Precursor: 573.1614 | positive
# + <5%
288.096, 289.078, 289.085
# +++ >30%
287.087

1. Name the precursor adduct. [2M+H]+
2. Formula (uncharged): C15H14N2O2S
3. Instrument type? Bruker timsTOF Pro 2
4. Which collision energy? 20 eV
5. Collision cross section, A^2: 250.3
